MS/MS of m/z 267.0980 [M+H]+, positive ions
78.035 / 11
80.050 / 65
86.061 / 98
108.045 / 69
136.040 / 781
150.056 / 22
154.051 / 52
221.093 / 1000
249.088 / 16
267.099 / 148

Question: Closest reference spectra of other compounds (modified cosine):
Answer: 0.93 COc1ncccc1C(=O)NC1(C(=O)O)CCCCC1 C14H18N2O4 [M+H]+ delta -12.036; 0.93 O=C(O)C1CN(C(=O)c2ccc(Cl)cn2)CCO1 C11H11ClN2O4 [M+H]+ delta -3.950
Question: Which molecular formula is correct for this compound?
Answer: C12H14N2O5
Question: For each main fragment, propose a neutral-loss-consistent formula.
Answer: 221.093 C11H13N2O3+; 136.040 C7H6NO2+; 108.045 C6H6NO+; 86.061 C4H8NO+; 80.050 C5H6N+
Question: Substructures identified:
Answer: carboxylic acid, amide, morpholine
Question: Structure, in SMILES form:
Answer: O=C(O)C1COCCN1C(=O)c1coc(C2CC2)n1
Question: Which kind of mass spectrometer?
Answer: Bruker timsTOF Pro 2
Question: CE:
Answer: stepped 20/40/60 eV
Question: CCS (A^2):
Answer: 158.0
